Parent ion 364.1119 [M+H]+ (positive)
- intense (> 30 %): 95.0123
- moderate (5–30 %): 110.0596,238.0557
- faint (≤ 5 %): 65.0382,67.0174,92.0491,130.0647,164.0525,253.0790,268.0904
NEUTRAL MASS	363.1041
CANDIDATE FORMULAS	C20H17N3O2S (+1.3 ppm), C9H20ClF2N7O2S (-2.6 ppm), C17H21ClF3NS (+3.0 ppm), C15H18ClN7S (+3.7 ppm); 55 CHNOPSFCl formulas within 5 ppm
FORMULA	C20H17N3O2S
SMILES	C(=O)(c1ccco1)N(Cc1ccccn1)c1nc2ccc(CC)cc2s1
INSTRUMENT	Orbitrap ID-X
COLLISION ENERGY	NCE 60
